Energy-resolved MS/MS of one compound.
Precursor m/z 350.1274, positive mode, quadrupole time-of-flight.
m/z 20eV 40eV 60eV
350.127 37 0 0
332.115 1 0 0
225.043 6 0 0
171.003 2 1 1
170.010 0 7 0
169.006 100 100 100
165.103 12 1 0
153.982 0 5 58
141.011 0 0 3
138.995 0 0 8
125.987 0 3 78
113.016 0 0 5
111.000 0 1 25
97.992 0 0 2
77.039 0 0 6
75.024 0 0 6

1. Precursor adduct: [M+H]+
2. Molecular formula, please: C17H20ClN3O3
3. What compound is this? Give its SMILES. COc1cccc(Cl)c1C(=O)NC1CCC(Cc2nnc(C)o2)C1
